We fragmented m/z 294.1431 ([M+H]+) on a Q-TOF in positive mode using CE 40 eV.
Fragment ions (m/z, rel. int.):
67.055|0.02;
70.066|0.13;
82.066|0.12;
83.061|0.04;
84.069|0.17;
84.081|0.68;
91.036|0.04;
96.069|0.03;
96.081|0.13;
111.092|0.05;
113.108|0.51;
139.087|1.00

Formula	C12H18F3N3O2
Groups	lactam; urea; piperazine; trifluoromethyl
Smiles	CC(CC(F)(F)F)NC(=O)N1CCN(C2CC2)C(=O)C1
